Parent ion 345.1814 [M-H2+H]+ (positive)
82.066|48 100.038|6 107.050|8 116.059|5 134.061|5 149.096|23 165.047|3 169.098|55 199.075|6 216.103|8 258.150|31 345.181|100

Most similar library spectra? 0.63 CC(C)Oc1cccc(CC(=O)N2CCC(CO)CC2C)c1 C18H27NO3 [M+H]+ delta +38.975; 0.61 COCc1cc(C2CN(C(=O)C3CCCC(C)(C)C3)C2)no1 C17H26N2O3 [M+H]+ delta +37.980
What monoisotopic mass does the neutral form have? 346.1893
What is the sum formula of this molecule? C19H26N2O4
Assign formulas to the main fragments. 258.150 C16H20NO2+, 169.098 C8H13N2O2+, 82.066 C5H8N+
Index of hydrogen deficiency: 8
Translate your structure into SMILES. CCCOc1cccc(CC(=O)N2CCC(CN3CCOC3=O)C2)c1
Structure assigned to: 3-({1-[2-(3-propoxyphenyl)acetyl]pyrrolidin-3-yl}methyl)-1,3-oxazolidin-2-one
MS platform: Bruker timsTOF Pro 2
Energy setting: 20/40/60 eV combined
CCS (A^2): 188.3
